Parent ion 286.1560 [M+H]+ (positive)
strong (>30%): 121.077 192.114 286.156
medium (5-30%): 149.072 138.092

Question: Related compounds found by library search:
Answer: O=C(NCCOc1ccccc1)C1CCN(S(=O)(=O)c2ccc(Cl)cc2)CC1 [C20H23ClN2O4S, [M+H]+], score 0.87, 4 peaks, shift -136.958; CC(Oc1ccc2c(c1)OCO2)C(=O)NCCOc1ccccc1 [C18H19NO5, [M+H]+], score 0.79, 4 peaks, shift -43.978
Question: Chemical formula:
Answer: C16H19N3O2
Question: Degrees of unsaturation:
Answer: 9
Question: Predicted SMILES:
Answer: O=C(NCCOc1ccccc1)C1CCCc2[nH]ncc21
Question: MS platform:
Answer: Bruker timsTOF Pro 2
Question: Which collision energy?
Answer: 20 eV
Question: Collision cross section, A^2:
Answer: 168.5
